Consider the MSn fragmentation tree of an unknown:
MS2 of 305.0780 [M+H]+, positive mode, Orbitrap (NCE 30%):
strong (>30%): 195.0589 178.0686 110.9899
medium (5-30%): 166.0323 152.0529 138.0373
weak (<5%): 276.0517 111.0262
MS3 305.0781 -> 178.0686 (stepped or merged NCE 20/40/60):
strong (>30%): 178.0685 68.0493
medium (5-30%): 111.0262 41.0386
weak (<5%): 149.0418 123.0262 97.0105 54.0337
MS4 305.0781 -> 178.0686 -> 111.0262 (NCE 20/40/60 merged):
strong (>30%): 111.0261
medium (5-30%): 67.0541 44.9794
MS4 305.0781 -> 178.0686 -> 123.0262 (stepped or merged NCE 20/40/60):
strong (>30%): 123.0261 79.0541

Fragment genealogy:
C15H17N2OS2+ -(C5H5NOS)-> C10H12NS+ -(C4H5N)-> C6H7S+
C15H17N2OS2+ -(C5H5NOS)-> C10H12NS+ -(C3H5N)-> C7H7S+
1. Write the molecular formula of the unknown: C15H16N2OS2
2. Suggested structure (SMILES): O=C(c1ccsc1)N1CC(N2CCc3sccc3C2)C1
